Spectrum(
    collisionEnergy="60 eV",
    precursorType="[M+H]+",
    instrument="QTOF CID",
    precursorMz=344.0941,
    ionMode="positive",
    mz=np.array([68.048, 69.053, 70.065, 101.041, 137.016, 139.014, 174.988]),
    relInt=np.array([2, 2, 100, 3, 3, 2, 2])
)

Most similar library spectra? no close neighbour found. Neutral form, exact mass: 343.0854. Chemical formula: C15H19Cl2N3O2. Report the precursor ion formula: C15H20Cl2N3O2+. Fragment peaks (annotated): 70.065 C4H8N+. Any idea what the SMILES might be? N(CCc1cc(Cl)cc(Cl)c1)C(=O)N1CCCC1C(=O)NC. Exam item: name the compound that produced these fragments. N1-[2-(3,5-dichlorophenyl)ethyl]-N2-methylpyrrolidine-1,2-dicarboxamide.
